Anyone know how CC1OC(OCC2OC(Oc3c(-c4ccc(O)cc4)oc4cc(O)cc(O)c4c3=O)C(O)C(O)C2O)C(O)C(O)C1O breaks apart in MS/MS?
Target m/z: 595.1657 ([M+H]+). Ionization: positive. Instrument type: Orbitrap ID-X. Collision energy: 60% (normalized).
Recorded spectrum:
287.0553 100
85.0280 15
71.0488 13
153.0179 3
57.0332 3
121.0281 2
165.0181 2
